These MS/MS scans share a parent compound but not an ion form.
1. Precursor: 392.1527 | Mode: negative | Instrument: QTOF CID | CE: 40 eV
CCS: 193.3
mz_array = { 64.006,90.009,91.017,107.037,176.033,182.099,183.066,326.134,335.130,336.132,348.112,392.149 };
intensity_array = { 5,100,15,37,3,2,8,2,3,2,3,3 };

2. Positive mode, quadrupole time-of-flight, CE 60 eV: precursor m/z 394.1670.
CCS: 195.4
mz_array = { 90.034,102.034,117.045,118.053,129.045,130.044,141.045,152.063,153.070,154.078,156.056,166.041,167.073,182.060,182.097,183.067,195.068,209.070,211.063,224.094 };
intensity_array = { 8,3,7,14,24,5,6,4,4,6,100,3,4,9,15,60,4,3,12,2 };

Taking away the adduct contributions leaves 393.1600 from 392.1527 as [M-H]-, 393.1597 from 394.1670 as [M+H]+.
Give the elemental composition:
C24H19N5O
Assigned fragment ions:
from the [M+H]+ precursor, 211.063 C11H7N4O+, 183.067 C10H7N4+, 182.097 C13H12N+, 156.056 C9H6N3+, 141.045 C9H5N2+
Annotation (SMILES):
CN(C(=O)c1cccc(-n2ncc(C#N)c2N)c1)c1ccc(-c2ccccc2)cc1
